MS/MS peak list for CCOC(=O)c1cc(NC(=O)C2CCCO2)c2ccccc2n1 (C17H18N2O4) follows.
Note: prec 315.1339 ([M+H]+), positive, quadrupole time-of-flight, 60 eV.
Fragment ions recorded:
89.0388|7, 116.0498|100, 129.0449|2, 143.0609|50, 144.0447|3, 161.0717|2, 171.0560|3
Collision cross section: 174.7
